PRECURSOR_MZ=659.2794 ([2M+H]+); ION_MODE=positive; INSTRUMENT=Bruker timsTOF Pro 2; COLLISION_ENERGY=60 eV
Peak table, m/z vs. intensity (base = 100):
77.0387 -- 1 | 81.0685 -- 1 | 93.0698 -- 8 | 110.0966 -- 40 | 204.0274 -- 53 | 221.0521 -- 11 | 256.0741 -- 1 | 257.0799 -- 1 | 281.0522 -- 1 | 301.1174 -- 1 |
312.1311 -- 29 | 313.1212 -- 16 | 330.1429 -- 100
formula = C15H18F3N3O2
fragments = 330.1429 C15H19F3N3O2+, 110.0966 C7H12N+, 93.0698 C7H9+
groups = amide, primary amine, pyridine, pyrrolidine, trifluoromethyl
smiles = NC12CCCC1CN(C(=O)c1cccn(CC(F)(F)F)c1=O)C2
